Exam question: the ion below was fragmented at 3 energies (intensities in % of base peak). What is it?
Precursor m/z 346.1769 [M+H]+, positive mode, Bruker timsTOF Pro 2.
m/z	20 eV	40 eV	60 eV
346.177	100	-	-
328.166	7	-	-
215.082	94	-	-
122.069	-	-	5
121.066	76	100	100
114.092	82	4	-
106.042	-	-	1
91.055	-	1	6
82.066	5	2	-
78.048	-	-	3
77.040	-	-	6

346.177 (C18H24N3O4+) rules the low-energy spectrum, and 121.066 (C8H9O+) rules the high-energy one.
Peak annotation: 215.082 C12H11N2O2+; 121.066 C8H9O+; 114.092 C6H12NO+. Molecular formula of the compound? C18H23N3O4. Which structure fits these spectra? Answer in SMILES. COc1ccc(Cn2cc(C(=O)N3CC(OC)CC3CO)cn2)cc1.
